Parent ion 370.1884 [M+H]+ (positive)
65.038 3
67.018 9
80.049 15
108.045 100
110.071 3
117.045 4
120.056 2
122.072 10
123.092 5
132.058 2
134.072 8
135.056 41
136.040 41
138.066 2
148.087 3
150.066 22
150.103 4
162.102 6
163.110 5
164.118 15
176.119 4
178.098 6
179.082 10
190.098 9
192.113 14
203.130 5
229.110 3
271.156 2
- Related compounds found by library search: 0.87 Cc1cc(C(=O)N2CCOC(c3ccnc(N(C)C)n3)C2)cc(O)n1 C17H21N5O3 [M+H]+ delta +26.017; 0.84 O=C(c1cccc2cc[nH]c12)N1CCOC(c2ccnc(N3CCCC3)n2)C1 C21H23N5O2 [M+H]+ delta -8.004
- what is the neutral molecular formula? C19H23N5O3
- Precursor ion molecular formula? C19H24N5O3+
- Peak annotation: 136.040 C7H6NO2+; 135.056 C7H7N2O+; 108.045 C6H6NO+
- Identify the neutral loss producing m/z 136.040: C12H18N4O
- Suggested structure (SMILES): Cc1cc(C(=O)N2CCOC(c3ccnc(N4CCCC4)n3)C2)cc(O)n1
- Instrument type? Bruker timsTOF Pro 2
- Which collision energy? 60 eV
- Collision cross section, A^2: 188.4
